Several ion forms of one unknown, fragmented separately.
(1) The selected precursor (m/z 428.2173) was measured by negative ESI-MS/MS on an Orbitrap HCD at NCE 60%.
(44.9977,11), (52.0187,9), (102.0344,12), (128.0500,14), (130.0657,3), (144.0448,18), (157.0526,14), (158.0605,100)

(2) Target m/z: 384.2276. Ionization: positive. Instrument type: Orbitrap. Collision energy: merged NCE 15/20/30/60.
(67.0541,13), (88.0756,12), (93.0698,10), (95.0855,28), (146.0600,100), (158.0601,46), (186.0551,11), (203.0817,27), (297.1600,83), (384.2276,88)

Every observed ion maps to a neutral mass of 383.2191 from 428.2173 as [M+HCOO]-; 383.2203 from 384.2276 as [M+H]+.
Question: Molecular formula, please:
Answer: C22H29N3O3
Question: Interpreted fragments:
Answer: from the [M+HCOO]- precursor, 158.0605 C10H8NO-, 157.0526 C10H7NO-, 144.0448 C9H6NO-, 128.0500 C9H6N-, 52.0187 C3H2N-
Question: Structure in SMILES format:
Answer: O=C(Cn1ccc(=O)c2ccccc21)NCC1(N2CCOCC2)CCCCC1
